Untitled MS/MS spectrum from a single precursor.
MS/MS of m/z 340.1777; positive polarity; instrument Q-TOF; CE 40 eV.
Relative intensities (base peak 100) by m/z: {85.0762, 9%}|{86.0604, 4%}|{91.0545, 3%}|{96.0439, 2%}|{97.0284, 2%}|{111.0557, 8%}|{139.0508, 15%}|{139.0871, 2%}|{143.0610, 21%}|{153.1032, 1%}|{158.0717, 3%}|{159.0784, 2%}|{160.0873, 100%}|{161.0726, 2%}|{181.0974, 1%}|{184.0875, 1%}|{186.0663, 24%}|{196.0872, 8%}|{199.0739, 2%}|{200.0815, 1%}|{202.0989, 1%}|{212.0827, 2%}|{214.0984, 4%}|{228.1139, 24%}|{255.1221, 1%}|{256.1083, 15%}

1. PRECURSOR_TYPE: [M+H]+
2. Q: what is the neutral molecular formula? C18H21N5O2
3. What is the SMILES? CCCc1noc(CCCC(=O)Nc2cccc(-c3ncc[nH]3)c2)n1
4. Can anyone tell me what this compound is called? N-[3-(1H-imidazol-2-yl)phenyl]-4-(3-propyl-1,2,4-oxadiazol-5-yl)butanamide
